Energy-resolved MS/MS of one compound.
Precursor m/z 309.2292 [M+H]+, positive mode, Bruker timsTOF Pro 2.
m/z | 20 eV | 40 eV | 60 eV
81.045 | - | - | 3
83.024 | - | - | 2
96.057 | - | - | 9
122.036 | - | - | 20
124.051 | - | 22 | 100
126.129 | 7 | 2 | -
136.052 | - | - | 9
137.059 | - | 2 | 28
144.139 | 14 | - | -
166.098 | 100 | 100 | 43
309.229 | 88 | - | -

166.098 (C8H12N3O+) rules the low-energy spectrum, and 124.051 (C5H6N3O+) rules the high-energy one.
1. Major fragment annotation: 166.098 C8H12N3O+; 144.139 C8H18NO+; 137.059 C8H9O2+; 124.051 C5H6N3O+; 122.036 C5H4N3O+
2. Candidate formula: C16H28N4O2
3. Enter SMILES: CCCc1cc(NC(=O)N2CC(C)(C)OC(C)(C)C2)n(C)n1
4. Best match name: 2,2,6,6-tetramethyl-N-(1-methyl-3-propyl-1H-pyrazol-5-yl)morpholine-4-carboxamide
